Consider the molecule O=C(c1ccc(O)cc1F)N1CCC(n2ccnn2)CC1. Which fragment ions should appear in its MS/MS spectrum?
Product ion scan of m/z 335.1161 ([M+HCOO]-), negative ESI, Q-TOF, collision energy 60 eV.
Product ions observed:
68.0263 100 (C2H2N3-) / 144.0565 61 / 143.0494 55 / 135.0449 25 / 120.0219 20 / 76.0313 6 / 131.0360 5 (C6H3N4-) / 192.0721 4 / 103.0419 3 / 117.0471 3 / 117.0441 2 (C7H5N2-) / 102.0363 2 / 65.0153 2.
